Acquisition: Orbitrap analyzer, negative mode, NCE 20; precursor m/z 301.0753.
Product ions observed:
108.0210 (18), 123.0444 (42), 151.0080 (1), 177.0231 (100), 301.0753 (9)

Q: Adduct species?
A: [M-H]-
Q: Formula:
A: C14H14N4O2S
Q: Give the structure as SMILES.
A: COc1ccc(OCCSc2ncnc3nc[nH]c23)cc1
